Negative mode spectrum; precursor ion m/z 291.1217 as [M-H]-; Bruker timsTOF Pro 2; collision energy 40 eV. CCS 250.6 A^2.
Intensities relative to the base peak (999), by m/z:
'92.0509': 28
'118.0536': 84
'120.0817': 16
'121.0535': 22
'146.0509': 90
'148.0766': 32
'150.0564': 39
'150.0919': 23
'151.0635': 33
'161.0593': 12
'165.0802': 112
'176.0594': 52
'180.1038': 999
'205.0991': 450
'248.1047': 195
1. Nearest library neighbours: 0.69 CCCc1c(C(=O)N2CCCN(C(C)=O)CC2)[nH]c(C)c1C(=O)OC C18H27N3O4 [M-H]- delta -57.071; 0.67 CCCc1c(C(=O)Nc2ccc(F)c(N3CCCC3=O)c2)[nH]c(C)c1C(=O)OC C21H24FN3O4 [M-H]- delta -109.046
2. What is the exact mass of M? 292.1284
3. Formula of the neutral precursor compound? C12H16N6O3
4. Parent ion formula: C12H15N6O3-
5. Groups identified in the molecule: ester; amide; methoxy
6. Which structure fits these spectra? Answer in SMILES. CCCc1c(C(=O)Nc2nnn[nH]2)[nH]c(C)c1C(=O)OC
7. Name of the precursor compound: methyl 2-methyl-4-propyl-5-[(1H-1,2,3,4-tetrazol-5-yl)carbamoyl]-1H-pyrrole-3-carboxylate
